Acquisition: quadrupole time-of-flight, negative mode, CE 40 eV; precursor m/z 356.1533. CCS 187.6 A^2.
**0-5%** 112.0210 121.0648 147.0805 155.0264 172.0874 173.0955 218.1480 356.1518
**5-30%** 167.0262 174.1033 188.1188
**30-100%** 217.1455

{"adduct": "[M-H]-", "neutral_mass": "357.1601", "candidate_formulas": "C13H23F4N5S (-1.3 ppm), C18H20FN5O2 (+1.3 ppm), C15H26F3NO3S (+5.7 ppm), C11H25F2N7S2 (+7.0 ppm), C16H28N3O2PS (-9.5 ppm); 52 CHNOPSFCl formulas within 10 ppm", "formula": "C18H20FN5O2", "fragments": "217.1455 C12H17N4-; 188.1188 C11H14N3-; 174.1033 C10H12N3-; 167.0262 C7H4FN2O2-; 155.0264 C6H4FN2O2-; 112.0210 C5H3FNO-", "name": "3-[(3R,4R)-3-cyclopropyl-4-(3-cyclopropyl-1H-1,2,4-triazol-5-yl)pyrrolidine-1-carbonyl]-5-fluoropyridin-2-ol", "smiles": "O=C(c1cc(F)cnc1O)N1CC(c2nc(C3CC3)n[nH]2)C(C2CC2)C1"}
